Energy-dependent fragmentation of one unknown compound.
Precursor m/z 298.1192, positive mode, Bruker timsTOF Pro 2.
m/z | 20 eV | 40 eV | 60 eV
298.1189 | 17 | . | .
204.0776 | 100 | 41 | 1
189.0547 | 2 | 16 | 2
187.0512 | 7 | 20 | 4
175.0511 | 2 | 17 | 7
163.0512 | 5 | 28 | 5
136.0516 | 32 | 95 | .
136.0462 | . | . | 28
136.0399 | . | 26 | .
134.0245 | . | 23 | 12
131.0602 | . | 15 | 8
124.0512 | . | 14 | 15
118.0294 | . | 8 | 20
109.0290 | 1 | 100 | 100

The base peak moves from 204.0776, C10H10N3O2+, at the lowest energy to 109.0290, C6H5O2+, at the highest.
How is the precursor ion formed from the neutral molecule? [M+H]+
Which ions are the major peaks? 204.0776 C10H10N3O2+; 187.0512 C10H7N2O2+; 175.0511 C9H7N2O2+; 124.0512 C5H6N3O+; 109.0290 C6H5O2+
Best-fit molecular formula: C16H15N3O3
Connectivity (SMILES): Cn1cc(NC(=O)c2occc2COc2ccccc2)cn1
